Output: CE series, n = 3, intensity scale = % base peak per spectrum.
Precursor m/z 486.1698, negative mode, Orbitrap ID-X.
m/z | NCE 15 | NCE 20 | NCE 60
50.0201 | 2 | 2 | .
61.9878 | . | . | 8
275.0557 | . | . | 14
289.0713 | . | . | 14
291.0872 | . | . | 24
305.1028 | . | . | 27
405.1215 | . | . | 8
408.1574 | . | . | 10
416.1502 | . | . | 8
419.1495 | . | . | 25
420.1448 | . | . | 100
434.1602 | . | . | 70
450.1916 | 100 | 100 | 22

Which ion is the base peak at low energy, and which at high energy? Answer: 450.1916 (C27H24N5O2-) and 420.1448 (C25H18N5O2-), respectively.
1. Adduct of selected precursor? [M+Cl]-
2. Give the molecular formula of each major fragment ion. 450.1916 C27H24N5O2-; 434.1602 C26H20N5O2-; 420.1448 C25H18N5O2-; 419.1495 C26H19N4O2-
3. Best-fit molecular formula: C27H25N5O2
4. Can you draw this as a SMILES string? COc1ccc2c(Nc3cc(NC(=O)c4cccc(C(C)(C)C#N)c4)ccc3C)ncnc2c1
